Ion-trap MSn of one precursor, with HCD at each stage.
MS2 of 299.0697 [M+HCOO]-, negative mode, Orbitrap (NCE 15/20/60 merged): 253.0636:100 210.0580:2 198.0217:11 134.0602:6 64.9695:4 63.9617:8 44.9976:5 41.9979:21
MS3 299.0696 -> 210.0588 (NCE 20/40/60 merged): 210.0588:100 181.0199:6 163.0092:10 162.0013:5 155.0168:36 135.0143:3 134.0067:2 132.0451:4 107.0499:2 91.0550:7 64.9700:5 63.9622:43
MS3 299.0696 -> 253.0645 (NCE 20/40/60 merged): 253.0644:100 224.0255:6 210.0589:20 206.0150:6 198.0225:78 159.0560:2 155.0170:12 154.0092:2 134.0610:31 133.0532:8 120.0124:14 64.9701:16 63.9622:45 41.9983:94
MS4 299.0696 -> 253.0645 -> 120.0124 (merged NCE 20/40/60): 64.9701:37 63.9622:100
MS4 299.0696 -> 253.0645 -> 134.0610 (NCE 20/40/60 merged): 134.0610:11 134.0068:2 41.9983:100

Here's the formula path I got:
C12H15N2O5S- -(C2H3NO3)-> C10H12NO2S-
C12H15N2O5S- -(CH2O2)-> C11H13N2O3S- -(C8H7NO)-> C3H6NO2S-
C12H15N2O5S- -(CH2O2)-> C11H13N2O3S- -(C3H5NO2S)-> C8H8NO-
From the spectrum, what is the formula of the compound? C11H14N2O3S. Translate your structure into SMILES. Cc1ccc(S(=O)(=O)NC2CC2)cc1C(N)=O.
